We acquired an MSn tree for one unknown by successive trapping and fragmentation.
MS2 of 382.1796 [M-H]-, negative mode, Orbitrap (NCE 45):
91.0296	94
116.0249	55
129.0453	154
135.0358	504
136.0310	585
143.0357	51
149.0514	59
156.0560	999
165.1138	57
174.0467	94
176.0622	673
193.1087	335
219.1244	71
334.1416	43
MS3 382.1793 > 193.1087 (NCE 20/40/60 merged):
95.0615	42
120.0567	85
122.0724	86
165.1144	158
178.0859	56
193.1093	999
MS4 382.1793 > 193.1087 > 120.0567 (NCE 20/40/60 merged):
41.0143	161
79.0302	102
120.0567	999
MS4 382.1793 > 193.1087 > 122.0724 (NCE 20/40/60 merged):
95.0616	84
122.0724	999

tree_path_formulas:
C19H21FN7O- -(C10H8FN3)-> C9H13N4O- -(C3H7NO)-> C6H6N3-
C19H21FN7O- -(C10H8FN3)-> C9H13N4O- -(C3H5NO)-> C6H8N3-
Which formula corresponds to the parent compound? C19H22FN7O
Please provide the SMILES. Cc1nc(C(=O)N(C)C)nc(N2CCC(Nc3ncc(C#N)cc3F)C2)c1C
